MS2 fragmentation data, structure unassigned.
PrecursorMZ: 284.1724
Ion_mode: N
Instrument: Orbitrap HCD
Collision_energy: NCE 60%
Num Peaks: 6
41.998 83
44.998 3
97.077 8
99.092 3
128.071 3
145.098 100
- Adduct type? [M-H]-
- Which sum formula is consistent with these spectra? C12H23N5O3
- Substance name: DiZPK
- Inferred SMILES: N(CCCC1(C)N=N1)C(=O)NCCCCC(N)C(=O)O
